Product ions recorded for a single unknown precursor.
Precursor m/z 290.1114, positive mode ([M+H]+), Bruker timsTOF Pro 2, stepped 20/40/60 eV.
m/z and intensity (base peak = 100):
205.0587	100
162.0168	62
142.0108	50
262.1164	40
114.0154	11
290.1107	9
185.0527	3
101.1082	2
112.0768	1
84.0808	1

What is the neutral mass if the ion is [M+H]+? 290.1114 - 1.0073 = 289.1041 Da.
Of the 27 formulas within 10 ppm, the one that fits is C12H14F3N3O2 (+1.1 ppm, RDBE 6).
How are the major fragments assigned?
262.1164 C11H15F3N3O+, loss of carbon monoxide (CO)
205.0587 C8H8F3N2O+, loss of C4H7NO
162.0168 C6H3F3NO+, loss of C6H12N2O
114.0154 C5H2F2N+, loss of C7H13FN2O2
Fragments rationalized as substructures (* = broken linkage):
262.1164 *NCCN(C(=O)c1c[nH]c(C(F)(F)F)c1)C(*)(C)C
205.0587 *CCN(*)C(=O)c1c[nH]c(C(F)(F)F)c1
162.0168 *C(=O)c1c[nH]c(C(F)(F)F)c1
Spectrum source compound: CC1(C)C(=O)NCCN1C(=O)c1c[nH]c(C(F)(F)F)c1, C12H14F3N3O2.
